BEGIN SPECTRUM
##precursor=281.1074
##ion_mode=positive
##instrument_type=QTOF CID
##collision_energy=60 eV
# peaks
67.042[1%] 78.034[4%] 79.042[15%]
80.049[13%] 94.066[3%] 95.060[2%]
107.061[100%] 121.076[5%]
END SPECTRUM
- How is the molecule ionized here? [M+H]+
- Neutral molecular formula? C12H16N4O2S
- Structure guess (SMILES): CCN(c1ccncc1)S(=O)(=O)c1cn(C)c(C)n1
